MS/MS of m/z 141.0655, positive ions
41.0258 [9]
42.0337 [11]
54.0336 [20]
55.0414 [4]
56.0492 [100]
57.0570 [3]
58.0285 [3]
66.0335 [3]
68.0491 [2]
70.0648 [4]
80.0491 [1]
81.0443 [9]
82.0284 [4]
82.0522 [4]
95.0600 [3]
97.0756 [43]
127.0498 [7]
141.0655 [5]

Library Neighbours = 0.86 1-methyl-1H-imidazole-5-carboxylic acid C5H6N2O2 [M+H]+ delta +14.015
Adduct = [M+H]+
Formula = C6H8N2O2
Neutral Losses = CO2 (carbon dioxide) to 97.0756
Smiles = Cc1ncc(C(=O)O)n1C
Instrument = Orbitrap ID-X
Collision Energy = NCE 60%
